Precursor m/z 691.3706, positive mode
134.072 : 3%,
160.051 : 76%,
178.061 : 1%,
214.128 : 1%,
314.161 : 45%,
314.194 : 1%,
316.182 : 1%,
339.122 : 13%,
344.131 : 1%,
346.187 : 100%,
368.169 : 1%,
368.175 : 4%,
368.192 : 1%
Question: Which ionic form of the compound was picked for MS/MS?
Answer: [2M+H]+
Question: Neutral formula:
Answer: C17H23N5O3
Question: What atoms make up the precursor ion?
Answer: C34H47N10O6+
Question: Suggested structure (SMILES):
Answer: COC(=O)N1CCC(C(C)NC(=O)c2cnn3ccc(C)nc23)CC1
Question: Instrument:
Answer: Bruker timsTOF Pro 2
Question: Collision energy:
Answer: 40 eV
Question: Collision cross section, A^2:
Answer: 245.4
